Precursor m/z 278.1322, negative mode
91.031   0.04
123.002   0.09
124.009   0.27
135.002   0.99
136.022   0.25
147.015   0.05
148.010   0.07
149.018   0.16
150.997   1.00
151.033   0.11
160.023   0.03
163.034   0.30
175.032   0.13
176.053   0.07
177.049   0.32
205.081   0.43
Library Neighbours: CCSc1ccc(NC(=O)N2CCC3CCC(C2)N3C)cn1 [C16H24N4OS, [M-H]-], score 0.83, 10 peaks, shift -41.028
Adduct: [M-H]-
Formula: C14H21N3OS
Name: N-[6-(ethylsulfanyl)pyridin-3-yl]azepane-1-carboxamide
Smiles: CCSc1ccc(NC(=O)N2CCCCCC2)cn1
Instrument: Bruker timsTOF Pro 2
Collision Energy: 60 eV
Ccs: 173.0
